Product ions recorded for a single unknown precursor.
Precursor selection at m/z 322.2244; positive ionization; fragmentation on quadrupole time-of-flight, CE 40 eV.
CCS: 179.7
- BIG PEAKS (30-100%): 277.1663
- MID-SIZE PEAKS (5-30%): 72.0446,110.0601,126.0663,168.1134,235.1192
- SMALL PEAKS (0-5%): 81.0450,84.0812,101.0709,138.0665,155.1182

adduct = [M+H]+
formula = C16H27N5O2
smiles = CC(C)N(C)c1cnn(C2CCCN(C(=O)N(C)C)C2)c(=O)c1
name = N,N-dimethyl-3-{4-[methyl(propan-2-yl)amino]-6-oxo-1,6-dihydropyridazin-1-yl}piperidine-1-carboxamide
